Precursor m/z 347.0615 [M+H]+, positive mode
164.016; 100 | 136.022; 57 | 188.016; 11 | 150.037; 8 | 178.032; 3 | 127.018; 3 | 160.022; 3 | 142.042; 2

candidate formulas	C17H15ClN2O2S (-0.2 ppm), C10H14F4N4OS2 (-0.8 ppm), C20H8F2N2O2 (-3.4 ppm), C19H16Cl2O2 (+4.3 ppm); 64 CHNOPSFCl formulas within 5 ppm
formula	C17H15ClN2O2S
groups	amide; lactam; thioether; benzene ring; aryl chloride
smiles	CN(C(=O)CC1Sc2ccccc2NC1=O)c1ccc(Cl)cc1
instrument	Orbitrap ID-X
collision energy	NCE 60
